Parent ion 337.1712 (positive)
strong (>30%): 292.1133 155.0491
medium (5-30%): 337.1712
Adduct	[M+H]+
Candidate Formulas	C21H21FN2O (+0.4 ppm), C11H19F3N8O (+1.6 ppm), C12H24N4O7 (-1.7 ppm), C9H24N10S2 (+3.7 ppm); 21 CHNOPSFCl formulas within 5 ppm
Formula	C21H21FN2O
Smiles	CN(C)C(CNC(=O)c1ccc2ccccc2c1)c1ccc(F)cc1
Instrument	Orbitrap ID-X
Collision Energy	20% (normalized)
